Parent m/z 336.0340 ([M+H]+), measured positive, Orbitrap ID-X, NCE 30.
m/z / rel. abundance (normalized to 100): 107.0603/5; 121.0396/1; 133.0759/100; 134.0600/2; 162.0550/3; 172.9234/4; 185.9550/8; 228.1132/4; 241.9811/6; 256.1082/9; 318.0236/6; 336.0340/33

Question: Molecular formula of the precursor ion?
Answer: C14H15BrN3O2+
Question: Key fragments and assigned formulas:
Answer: 318.0236 C14H13BrN3O+, 256.1082 C14H14N3O2+, 241.9811 C9H9BrNO2+, 228.1132 C13H14N3O+, 185.9550 C6H5BrNO+, 172.9234 C5H2BrO2+, 133.0759 C8H9N2+, 107.0603 C6H7N2+
Question: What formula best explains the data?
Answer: C14H14BrN3O2
Question: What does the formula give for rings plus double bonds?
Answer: 9
Question: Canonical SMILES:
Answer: CN(C(=O)c1ccc(Br)o1)C1CN(c2ccccn2)C1
